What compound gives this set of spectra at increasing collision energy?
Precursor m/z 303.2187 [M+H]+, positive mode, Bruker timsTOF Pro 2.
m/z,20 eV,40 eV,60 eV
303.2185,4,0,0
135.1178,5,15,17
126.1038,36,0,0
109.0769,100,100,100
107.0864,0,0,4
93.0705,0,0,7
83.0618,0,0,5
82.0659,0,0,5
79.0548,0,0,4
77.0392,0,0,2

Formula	C17H26N4O
Smiles	CC(NC(=O)NC12CC3CC(CC(C3)C1)C2)c1ccn(C)n1
